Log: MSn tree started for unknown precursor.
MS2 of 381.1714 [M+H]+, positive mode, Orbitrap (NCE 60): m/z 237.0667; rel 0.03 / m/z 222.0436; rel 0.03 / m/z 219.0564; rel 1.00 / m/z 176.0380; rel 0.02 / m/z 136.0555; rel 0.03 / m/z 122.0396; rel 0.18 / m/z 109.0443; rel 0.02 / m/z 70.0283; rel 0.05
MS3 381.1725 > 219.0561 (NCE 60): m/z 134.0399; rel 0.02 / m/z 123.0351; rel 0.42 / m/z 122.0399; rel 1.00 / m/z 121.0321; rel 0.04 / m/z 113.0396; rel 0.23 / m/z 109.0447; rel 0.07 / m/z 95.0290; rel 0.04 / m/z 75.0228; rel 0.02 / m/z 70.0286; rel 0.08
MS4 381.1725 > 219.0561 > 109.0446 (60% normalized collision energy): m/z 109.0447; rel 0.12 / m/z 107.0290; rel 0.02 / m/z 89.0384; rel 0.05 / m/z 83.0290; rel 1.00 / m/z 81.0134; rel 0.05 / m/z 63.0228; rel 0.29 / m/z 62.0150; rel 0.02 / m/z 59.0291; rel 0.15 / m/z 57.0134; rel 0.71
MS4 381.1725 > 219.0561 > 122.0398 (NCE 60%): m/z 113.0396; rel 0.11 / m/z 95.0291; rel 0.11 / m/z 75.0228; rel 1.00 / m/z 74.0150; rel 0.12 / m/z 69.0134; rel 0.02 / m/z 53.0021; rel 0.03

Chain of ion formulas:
C21H22FN4O2+ -(C10H14N2)-> C11H8FN2O2+
{"formula": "C21H21FN4O2", "smiles": "c1cc(F)ccc1-n1cc(OC)c(C(=O)N2CCN(c3ccccc3)CC2)n1"}
